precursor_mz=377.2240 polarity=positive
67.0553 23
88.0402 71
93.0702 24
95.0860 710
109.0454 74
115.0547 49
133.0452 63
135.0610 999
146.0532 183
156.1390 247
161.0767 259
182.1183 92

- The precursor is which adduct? [M+H]+
- Candidate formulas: C21H29FN2O3 (+1.3 ppm), C16H29F5N2O2 (+4.8 ppm), C21H29F5 (-5.9 ppm); 44 CHNOPSFCl formulas within 10 ppm
- Give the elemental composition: C21H29FN2O3
- Main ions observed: 161.0767 C11H10F+; 156.1390 C9H18NO+; 146.0532 C10H7F+; 135.0610 C9H8F+; 133.0452 C9H6F+; 109.0454 C7H6F+; 95.0860 C7H11+; 88.0402 C3H6NO2+
- What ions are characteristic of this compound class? 109.0454 = fluorobenzyl
- Putative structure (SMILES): O=C(NC1CCOC(c2ccc(F)cc2)C1)N1CCOCC2(CCCC2)C1
- Give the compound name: N-[2-(4-fluorophenyl)oxan-4-yl]-7-oxa-10-azaspiro[4.6]undecane-10-carboxamide
- Instrument: Bruker timsTOF Pro 2
- Which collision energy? 40 eV
- Collision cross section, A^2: 192.3
